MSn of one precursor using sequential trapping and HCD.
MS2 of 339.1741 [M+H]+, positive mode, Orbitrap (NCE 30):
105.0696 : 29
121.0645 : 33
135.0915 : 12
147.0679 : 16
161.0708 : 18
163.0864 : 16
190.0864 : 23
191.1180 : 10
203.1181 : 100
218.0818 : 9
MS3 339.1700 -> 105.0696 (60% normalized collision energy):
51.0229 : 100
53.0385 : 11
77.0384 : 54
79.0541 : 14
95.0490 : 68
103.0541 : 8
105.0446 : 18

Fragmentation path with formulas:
C17H27N2O3S+ -(C9H18N2O3S)-> C8H9+
1. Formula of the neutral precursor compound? C17H26N2O3S
2. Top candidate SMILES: CC(NC(=O)CN(C1CCCCC1)S(C)(=O)=O)c1ccccc1
